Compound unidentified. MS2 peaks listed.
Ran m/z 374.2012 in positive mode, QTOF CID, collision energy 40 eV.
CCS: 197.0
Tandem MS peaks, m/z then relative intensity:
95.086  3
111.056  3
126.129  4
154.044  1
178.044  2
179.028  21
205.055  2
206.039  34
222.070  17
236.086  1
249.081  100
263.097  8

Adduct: [M+H]+
Formula: C19H27N5OS
Smiles: CCc1csc(-n2cc(C(=O)N3CCN(C)CC34CCCCC4)cn2)n1
Name: 1-[1-(4-ethyl-1,3-thiazol-2-yl)-1H-pyrazole-4-carbonyl]-4-methyl-1,4-diazaspiro[5.5]undecane
